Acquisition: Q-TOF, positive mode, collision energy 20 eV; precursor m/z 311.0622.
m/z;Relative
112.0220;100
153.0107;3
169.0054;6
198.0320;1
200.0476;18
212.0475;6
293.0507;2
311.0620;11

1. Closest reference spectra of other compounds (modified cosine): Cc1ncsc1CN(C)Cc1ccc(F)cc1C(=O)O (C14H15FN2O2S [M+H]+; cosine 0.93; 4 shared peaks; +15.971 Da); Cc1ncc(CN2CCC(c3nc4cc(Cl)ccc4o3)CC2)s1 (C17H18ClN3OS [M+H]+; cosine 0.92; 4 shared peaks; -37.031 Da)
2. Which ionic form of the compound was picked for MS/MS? [M+H]+
3. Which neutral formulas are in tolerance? C10H18Cl2F2O4 (-0.3 ppm), C14H15ClN2O2S (+2.1 ppm), C11H19Cl2F3S (+4.1 ppm), C13H12FN2O4P (+9.8 ppm); 84 CHNOPSFCl formulas within 10 ppm
4. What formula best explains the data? C14H15ClN2O2S
5. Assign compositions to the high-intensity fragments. 212.0475 C10H11ClNO2+; 200.0476 C9H11ClNO2+; 112.0220 C5H6NS+
6. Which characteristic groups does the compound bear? carboxylic acid, tertiary amine, benzene ring, thiazole, aryl chloride
7. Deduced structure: Cc1ncc(CN(C)Cc2cccc(C(=O)O)c2Cl)s1
